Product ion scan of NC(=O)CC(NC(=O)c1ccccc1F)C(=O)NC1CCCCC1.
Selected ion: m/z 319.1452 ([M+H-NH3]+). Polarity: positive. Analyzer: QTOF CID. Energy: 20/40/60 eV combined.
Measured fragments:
mz,intensity
123.025,100
95.030,20
166.067,17
98.024,7
319.145,7
301.135,5
75.023,4
209.073,4
CCS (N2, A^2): 175.4
